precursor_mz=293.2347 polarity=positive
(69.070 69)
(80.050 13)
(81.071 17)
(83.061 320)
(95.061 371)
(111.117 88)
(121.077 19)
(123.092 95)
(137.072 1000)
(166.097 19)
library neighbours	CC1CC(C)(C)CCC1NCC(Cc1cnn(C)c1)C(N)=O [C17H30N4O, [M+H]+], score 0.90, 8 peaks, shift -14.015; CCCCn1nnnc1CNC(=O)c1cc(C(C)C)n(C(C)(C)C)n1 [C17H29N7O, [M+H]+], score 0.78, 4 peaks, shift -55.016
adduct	[M+H]+
formula	C16H28N4O
smiles	CC1CCC(NCC(Cc2cnn(C)c2)C(N)=O)C(C)C1
instrument	Bruker timsTOF Pro 2
collision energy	60 eV
ccs	165.7
